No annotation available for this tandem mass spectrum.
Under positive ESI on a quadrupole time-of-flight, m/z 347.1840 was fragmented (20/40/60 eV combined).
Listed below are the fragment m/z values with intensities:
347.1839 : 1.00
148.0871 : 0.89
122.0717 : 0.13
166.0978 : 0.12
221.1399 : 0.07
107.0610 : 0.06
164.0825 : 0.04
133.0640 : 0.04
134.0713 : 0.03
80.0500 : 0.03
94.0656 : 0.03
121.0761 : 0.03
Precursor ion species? [M+H]+. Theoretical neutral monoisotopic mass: 346.1753. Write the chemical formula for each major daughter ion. 221.1399 C11H17N4O+, 166.0978 C8H12N3O+, 164.0825 C8H10N3O+, 148.0871 C8H10N3+, 134.0713 C7H8N3+, 122.0717 C6H8N3+, 107.0610 C6H7N2+, 80.0500 C5H6N+. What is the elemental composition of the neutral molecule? C16H22N6O3. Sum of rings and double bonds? 9. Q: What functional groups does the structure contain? amide, tertiary amine, morpholine. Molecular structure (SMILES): o1nc(NC(=O)CN2CCOC(CN(C)c3cccnn3)C2)cc1C. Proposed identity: 2-(2-{[methyl(pyridazin-3-yl)amino]methyl}morpholin-4-yl)-N-(5-methyl-1,2-oxazol-3-yl)acetamide.
